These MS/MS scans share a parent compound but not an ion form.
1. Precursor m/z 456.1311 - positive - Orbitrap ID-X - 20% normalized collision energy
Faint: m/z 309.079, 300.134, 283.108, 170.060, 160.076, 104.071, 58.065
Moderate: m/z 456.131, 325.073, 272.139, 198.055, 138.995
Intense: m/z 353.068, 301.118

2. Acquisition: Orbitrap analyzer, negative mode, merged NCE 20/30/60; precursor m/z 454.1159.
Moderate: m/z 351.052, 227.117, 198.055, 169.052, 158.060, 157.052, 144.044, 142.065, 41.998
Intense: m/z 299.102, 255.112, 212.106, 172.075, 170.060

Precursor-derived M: 455.1238 from 456.1311 as [M+H]+; 455.1232 from 454.1159 as [M-H]-.
- Candidate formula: C23H22ClN3O5
- Main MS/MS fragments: from the [M-H]- precursor, 299.102 C16H15N2O4-, 172.075 C11H10NO-, 144.044 C9H6NO-, 142.065 C10H8N-, 41.998 CNO-
- Proposed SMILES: CCC(NC(=O)C(Cc1cc(=O)[nH]c2ccccc12)NC(=O)c1ccc(Cl)cc1)C(=O)O
